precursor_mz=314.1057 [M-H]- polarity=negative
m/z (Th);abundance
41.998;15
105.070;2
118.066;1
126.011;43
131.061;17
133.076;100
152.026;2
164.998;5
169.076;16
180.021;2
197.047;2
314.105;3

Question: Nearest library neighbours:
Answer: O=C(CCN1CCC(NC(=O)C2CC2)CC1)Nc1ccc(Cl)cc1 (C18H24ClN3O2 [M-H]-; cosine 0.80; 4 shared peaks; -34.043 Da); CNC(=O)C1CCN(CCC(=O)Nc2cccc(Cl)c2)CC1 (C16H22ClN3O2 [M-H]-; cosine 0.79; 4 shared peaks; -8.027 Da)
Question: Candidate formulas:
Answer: C8H22N5O4PS (-0.1 ppm), C7H16ClF2N9O (-1.5 ppm), C17H18ClN3O (-2.7 ppm), C9H20Cl2FN7 (-3.7 ppm); 22 CHNOPSFCl formulas within 5 ppm
Question: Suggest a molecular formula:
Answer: C17H18ClN3O
Question: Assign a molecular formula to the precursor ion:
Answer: C17H17ClN3O-
Question: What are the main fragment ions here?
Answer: 133.076 C8H9N2-; 131.061 C8H7N2-; 126.011 C6H5ClN-
Question: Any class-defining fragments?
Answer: 41.998 = cyanate
Question: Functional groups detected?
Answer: amide; aniline nitrogen; benzene ring; aryl chloride
Question: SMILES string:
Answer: CC(=NNC(=O)C(C)Nc1cccc(Cl)c1)c1ccccc1
Question: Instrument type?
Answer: Orbitrap ID-X
Question: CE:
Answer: NCE 45%
